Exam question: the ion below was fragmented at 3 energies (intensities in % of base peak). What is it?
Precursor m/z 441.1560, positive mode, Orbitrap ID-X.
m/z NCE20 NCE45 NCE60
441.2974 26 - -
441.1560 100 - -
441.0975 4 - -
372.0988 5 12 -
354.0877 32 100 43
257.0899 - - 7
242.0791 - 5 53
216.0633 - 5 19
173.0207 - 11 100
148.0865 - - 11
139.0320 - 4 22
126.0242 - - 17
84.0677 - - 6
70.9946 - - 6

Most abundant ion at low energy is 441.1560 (C20H24F3N4O2S+); at high energy it is 173.0207 (C8H4F3O+).
ADDUCT	[M+H]+
FRAGMENTS	354.0877 C16H15F3N3OS+; 242.0791 C12H11F3NO+; 216.0633 C10H9F3NO+; 173.0207 C8H4F3O+; 139.0320 C6H7N2S+; 126.0242 C5H6N2S+
FORMULA	C20H23F3N4O2S
NAME	4-[(2-{4-[3-(TRIFLUOROMETHYL)BENZOYL]PIPERAZIN-1-YL}-1,3-THIAZOL-4-YL)METHYL]MORPHOLINE
SMILES	O=C(c1cccc(C(F)(F)F)c1)N1CCN(c2nc(CN3CCOCC3)cs2)CC1
